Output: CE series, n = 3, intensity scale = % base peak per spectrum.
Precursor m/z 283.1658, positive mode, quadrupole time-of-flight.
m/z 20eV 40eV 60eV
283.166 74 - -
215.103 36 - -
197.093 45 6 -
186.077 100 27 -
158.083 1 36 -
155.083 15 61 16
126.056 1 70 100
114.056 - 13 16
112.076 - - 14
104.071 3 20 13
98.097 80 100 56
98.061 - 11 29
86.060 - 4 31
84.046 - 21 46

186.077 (C8H12NO4+) rules the low-energy spectrum, and 126.056 (C6H8NO2+) rules the high-energy one.
1. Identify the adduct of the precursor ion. [M+H]+
2. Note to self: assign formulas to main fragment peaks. 215.103 C9H15N2O4+; 197.093 C9H13N2O3+; 186.077 C8H12NO4+; 158.083 C7H12NO3+; 155.083 C7H11N2O2+; 126.056 C6H8NO2+; 114.056 C5H8NO2+; 112.076 C6H10NO+
3. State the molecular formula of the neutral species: C14H22N2O4
4. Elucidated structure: CN(CCC(=O)O)C(=O)C1CC(=O)N(C2CCCC2)C1
